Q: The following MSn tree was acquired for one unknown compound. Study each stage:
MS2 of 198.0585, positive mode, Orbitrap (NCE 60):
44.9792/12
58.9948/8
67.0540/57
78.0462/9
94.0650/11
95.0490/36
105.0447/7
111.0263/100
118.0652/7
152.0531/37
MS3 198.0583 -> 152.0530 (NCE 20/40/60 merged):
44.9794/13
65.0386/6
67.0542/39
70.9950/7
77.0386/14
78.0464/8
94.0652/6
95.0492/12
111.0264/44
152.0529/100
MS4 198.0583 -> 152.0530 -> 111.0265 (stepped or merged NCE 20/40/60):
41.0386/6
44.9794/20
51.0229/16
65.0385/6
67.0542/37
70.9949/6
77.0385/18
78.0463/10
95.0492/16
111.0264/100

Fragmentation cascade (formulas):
C9H12NO2S+ -(CH2O2)-> C8H10NS+ -(C2H3N)-> C6H7S+
Adduct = [M+H]+
Formula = C9H11NO2S
Smiles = Cc1nc2c(s1)CCCC2C(=O)O
